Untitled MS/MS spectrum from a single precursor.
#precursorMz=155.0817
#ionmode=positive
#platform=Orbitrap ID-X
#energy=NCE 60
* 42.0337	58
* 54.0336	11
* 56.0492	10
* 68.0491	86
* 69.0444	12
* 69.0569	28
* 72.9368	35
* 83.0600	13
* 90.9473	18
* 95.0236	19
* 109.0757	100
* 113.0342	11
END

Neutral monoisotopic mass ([M+H]+): 155.0817 - 1.0073 = 154.0744 Da
Single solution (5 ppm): C7H10N2O2, +1.3 ppm, RDBE 4.
Diagnostic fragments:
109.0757 C6H9N2+, loss of formic acid (or H2O + CO) (CH2O2)
95.0236 C4H3N2O+, loss of C3H8O
83.0600 C4H7N2+, loss of C3H4O2
Each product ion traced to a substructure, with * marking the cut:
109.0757 *Cc1c(C)n[nH]c1C
Solution: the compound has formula C7H10N2O2 and SMILES Cc1n[nH]c(C)c1CC(=O)O.
